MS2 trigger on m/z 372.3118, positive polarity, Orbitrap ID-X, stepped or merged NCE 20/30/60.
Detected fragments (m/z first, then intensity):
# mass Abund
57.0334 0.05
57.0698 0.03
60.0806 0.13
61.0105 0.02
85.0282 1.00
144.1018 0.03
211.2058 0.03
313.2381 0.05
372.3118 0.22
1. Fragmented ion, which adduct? [M]+
2. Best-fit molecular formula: C21H42NO4+
3. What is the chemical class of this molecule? Organonitrogen compounds / Quaternary ammonium salts
4. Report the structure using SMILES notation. C[N+](C)(C)CC(CC(=O)O)OC(=O)CCCCCCCCCCCCC
5. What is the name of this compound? Tetradecanoylcarnitine
